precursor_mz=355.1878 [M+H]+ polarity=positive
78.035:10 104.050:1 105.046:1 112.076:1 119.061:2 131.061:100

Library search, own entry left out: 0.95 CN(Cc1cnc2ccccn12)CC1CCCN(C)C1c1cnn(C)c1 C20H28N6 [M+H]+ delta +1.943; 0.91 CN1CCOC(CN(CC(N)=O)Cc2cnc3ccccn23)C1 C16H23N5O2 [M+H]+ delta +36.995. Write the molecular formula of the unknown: C18H22N6O2. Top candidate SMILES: Cn1ccnc(NCC2CN(Cc3cnc4ccccn34)CCO2)c1=O. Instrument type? Bruker timsTOF Pro 2. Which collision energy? 60 eV. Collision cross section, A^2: 262.7.
